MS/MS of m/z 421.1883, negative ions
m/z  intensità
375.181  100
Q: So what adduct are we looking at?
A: [M+HCOO]-
Q: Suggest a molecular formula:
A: C22H24N4O2
Q: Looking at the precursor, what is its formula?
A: C23H25N4O4-
Q: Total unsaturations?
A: 13
Q: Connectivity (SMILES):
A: Cc1cccc(C)c1NC(=O)CNC(=O)c1cnn(Cc2ccccc2)c1C
Q: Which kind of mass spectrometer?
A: Orbitrap ID-X
Q: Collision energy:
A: 15% (normalized)
